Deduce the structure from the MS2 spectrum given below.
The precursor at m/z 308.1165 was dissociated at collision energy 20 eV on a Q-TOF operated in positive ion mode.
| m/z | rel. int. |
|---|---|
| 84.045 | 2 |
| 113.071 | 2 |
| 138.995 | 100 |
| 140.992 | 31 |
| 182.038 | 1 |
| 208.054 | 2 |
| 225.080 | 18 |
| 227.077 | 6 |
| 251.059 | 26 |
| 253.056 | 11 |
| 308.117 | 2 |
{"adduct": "[M+H]+", "formula": "C15H18ClN3O2", "smiles": "O=C(NC1CC1)N1CCN(C(=O)c2cccc(Cl)c2)CC1"}
